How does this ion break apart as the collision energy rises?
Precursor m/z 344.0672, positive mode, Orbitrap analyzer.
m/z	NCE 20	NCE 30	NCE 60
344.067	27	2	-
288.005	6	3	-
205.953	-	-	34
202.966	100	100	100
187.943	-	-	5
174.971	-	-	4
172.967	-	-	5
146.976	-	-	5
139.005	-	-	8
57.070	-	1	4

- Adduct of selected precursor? [M+H]+
- Give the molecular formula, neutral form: C13H15Cl2N5O2
- Translate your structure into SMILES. CCCCn1nnc(NC(=O)c2cc(Cl)cc(Cl)c2OC)n1
